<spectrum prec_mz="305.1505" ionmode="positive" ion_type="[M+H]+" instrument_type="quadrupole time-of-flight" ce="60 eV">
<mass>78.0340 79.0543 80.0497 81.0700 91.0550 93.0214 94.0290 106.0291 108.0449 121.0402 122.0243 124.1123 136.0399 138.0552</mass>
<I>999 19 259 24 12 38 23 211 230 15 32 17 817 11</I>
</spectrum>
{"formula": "C16H20N2O4", "smiles": "COc1ncccc1C(=O)N1C(C(=O)O)CC2CCCCC21"}
